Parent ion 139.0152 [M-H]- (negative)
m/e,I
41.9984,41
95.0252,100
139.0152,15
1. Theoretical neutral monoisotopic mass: 140.0222
2. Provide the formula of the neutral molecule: C5H4N2O3
3. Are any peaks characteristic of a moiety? 41.9984 = cyanate
4. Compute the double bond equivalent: 5
5. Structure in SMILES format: O=C(O)c1cn[nH]c(=O)c1
6. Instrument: Orbitrap ID-X
7. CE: NCE 15
